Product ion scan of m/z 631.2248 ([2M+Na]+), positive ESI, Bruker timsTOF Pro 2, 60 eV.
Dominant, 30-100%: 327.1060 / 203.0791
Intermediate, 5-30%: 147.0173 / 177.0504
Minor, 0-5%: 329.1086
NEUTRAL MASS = 304.1172
FORMULA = C14H16N4O4
FRAGMENTS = 327.1060 C14H16N4NaO4+; 203.0791 C9H12N2NaO2+; 147.0173 C5H4N2NaO2+
NAME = 1-methyl-3-(5-methyl-1,2-oxazol-3-yl)-1-[1-(3-nitrophenyl)ethyl]urea
SMILES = c1(NC(=O)N(C)C(C)c2cccc([N+](=O)[O-])c2)cc(C)on1
